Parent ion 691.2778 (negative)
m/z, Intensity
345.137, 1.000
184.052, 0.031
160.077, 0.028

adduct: [2M-H]-
formula: C20H18N4O2
fragments: 345.137 C20H17N4O2-; 184.052 C10H6N3O-
smiles: C1CC1NC(=O)c1ccc(C(=O)Nc2cccc(-n3ccnc3)c2)cc1
instrument: Bruker timsTOF Pro 2
collision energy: stepped 20/40/60 eV
ccs: 272.4
